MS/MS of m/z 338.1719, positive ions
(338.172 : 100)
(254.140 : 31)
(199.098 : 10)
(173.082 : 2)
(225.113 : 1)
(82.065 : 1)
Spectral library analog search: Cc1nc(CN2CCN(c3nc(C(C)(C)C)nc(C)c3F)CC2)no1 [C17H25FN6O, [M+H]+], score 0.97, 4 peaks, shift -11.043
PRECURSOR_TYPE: [M+H]+
Monoisotopic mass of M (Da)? 337.1651
Which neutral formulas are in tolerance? C13H24FN3O6 (-0.9 ppm), C17H19N7O (-1.4 ppm), C15H29FNO2PS (+1.7 ppm), C14H28NO6P (-2.4 ppm), C14H28FN3OS2 (-3.4 ppm); 17 CHNOPSFCl formulas within 5 ppm
MolecularFormula: C17H19N7O
Formula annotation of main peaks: 254.140 C14H16N5+, 199.098 C11H11N4+
What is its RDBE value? 12
What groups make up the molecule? tertiary amine, pyridine, piperazine
Top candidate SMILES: Cc1noc(CN2CCN(c3ccc(-c4ccccn4)nn3)CC2)n1
Which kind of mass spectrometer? Orbitrap ID-X
Energy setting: NCE 20
